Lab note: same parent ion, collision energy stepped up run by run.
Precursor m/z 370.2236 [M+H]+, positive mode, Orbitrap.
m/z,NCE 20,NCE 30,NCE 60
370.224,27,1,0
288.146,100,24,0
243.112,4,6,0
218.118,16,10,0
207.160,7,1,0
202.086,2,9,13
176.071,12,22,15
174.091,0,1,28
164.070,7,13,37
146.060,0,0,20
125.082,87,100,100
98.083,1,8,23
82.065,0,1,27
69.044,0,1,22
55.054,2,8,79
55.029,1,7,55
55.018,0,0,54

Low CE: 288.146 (C14H18N5O2+) most intense. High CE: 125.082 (C5H9N4+) most intense.
FORMULA: C20H27N5O2
CLASS: Quinolines and derivatives / Quinolones and derivatives
SMILES: c1cc(OCCCCc2nnnn2C2CCCCC2)cc2c1NC(=O)CC2
NAME: cilostazol
